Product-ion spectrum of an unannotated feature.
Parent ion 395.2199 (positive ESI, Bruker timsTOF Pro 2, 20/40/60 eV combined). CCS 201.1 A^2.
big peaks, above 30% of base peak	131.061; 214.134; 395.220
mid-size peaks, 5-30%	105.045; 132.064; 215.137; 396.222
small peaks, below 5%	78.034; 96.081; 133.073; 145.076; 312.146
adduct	[M+H]+
formula	C21H26N6O2
smiles	O=c1cc(N2CCOCC2)cnn1C1CCCN(Cc2cn3ccccc3n2)C1
